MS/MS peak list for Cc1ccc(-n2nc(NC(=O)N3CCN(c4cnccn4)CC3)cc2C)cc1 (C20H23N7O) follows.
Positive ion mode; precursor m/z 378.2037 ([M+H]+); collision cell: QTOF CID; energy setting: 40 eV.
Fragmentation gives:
122.0718 13 C6H8N3+
131.0735 3
144.0809 4
145.0767 12
146.0972 6
147.0928 4
148.0885 3 C8H10N3+
149.0835 2 C7H9N4+
165.1140 10 C8H13N4+
171.0916 5 C11H11N2+
172.0879 2 C10H10N3+
174.0665 5 C9H8N3O+
214.0981 100 C12H12N3O+
Collision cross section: 201.9
